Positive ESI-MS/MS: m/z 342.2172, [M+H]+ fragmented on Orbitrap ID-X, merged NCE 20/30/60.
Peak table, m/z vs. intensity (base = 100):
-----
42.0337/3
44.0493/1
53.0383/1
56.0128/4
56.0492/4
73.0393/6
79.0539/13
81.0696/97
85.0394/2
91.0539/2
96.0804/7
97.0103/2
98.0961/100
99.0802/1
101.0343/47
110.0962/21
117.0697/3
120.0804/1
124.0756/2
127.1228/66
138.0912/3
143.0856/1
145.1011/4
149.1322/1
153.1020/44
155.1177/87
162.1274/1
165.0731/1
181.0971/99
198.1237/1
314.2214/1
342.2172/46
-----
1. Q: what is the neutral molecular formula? C20H27N3O2
2. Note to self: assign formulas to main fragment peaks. 181.0971 C9H13N2O2+, 155.1177 C8H15N2O+, 127.1228 C7H15N2+, 98.0961 C6H12N+, 81.0696 C6H9+
3. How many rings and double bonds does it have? 9
4. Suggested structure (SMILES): CC1(CNC(=O)N2CC(=O)NC3CCCCC32)Cc2ccccc2C1
